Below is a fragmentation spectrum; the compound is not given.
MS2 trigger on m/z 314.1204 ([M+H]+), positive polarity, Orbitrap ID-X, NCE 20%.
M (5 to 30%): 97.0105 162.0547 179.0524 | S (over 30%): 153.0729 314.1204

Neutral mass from [M+H]+: 314.1204 - 1.0073 = 313.1131 Da.
For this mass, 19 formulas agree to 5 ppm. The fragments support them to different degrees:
C8H17F2N7O2S -0.4 ppm, 100%
C13H20ClN5S +1.1 ppm, 91%
C10H15N7O5 -1.1 ppm, 96%
C18H19NO2S -1.7 ppm, 100%
Rather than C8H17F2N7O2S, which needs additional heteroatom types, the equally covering C18H19NO2S is selected (-1.7 ppm, RDBE 10).
How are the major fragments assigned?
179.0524 C10H11OS+, loss of C8H9NO
162.0547 C9H8NO2+, loss of C9H12S
153.0729 C9H13S+, loss of C9H7NO2
97.0105 C5H5S+, loss of C13H15NO2
The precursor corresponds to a C18H19NO2S species with structure CC(=O)c1cccc(NC(=O)c2csc3c2CCC(C)C3)c1.
